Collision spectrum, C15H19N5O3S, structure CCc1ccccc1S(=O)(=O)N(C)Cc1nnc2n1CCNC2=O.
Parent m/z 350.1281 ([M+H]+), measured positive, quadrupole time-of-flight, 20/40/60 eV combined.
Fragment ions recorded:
77.039   61 C6H5+, 79.054   70 C6H7+,
103.055   66 C8H7+, 105.070   409 C8H9+,
124.075   24, 139.062   108 C5H7N4O+,
151.062   126 C6H7N4O+, 152.070   446,
166.073   103 C6H8N5O+, 169.032   63 C8H9O2S+,
180.088   133 C7H10N5O+, 212.074   27 C10H14NO2S+,
350.129   1000 C15H20N5O3S+
CCS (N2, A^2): 178.3
